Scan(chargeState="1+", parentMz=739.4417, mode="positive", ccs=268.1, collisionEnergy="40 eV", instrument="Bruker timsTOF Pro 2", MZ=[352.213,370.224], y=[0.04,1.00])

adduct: [2M+H]+
formula: C20H27N5O2
smiles: CC1Cc2c(nn(C)c2C(=O)N2CCc3c(ncn3C3CCC3)C2)C(C)O1
